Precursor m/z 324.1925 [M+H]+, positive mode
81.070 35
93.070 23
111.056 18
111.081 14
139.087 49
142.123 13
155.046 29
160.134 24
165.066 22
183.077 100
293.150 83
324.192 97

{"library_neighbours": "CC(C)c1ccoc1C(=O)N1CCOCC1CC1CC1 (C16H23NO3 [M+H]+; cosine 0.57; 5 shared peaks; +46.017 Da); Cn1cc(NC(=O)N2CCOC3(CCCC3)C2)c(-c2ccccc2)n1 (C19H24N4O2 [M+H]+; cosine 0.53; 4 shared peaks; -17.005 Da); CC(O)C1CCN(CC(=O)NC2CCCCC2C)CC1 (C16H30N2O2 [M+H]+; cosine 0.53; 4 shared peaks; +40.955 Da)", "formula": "C16H25N3O4", "fragments": "293.150 C15H21N2O4+; 183.077 C8H11N2O3+; 160.134 C8H18NO2+; 139.087 C7H11N2O+; 81.070 C6H9+", "neutral_losses": "CH5N (methylamine) to 293.150", "smiles": "CCOc1ncccc1NC(=O)N(C)C1(CCO)CCOCC1", "instrument": "Bruker timsTOF Pro 2", "collision_energy": "20 eV", "ccs": "180.2"}
